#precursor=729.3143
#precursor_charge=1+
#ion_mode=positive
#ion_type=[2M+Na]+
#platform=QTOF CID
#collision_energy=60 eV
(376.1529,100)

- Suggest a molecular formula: C21H23NO4
